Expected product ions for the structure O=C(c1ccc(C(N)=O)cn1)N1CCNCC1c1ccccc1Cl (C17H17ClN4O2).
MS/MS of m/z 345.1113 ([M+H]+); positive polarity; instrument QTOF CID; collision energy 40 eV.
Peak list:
STRONG (> 30 %):
121.0400 [C6H5N2O+] 148.0508 [C7H6N3O+] 149.0348 [C7H5N2O2+] 192.0770 [C9H10N3O2+]
MEDIUM (5–30 %):
78.0343 [C5H4N+] 139.0506 180.0577 [C10H11ClN+]
WEAK (≤ 5 %):
103.0544 [C8H7+] 105.0451 [C6H5N2+] 125.0158 [C7H6Cl+] 130.0649 [C9H8N+] 139.0310 [C8H8Cl+] 144.0808 [C10H10N+] 145.0894 [C10H11N+] 154.0416 [C8H9ClN+] 167.0453
CCS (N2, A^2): 181.9
